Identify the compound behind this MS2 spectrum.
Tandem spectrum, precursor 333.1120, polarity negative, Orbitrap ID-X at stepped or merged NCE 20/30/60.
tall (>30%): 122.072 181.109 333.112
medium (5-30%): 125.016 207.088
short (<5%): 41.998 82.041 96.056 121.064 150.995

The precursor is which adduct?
[M-H]-
If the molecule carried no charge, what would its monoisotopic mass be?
334.1197
Formula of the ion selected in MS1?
C16H18ClN4O2-
Peak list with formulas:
207.088 C9H11N4O2-; 181.109 C8H13N4O-; 125.016 C7H6Cl-; 122.072 C6H8N3-; 41.998 CNO-
Fragment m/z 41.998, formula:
CNO-
What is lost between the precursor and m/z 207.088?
C7H7Cl
Best-fit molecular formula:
C16H19ClN4O2
What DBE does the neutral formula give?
9
Enter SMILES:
Cc1nc(C2CCC(CNC(=O)Cc3ccccc3Cl)O2)n[nH]1
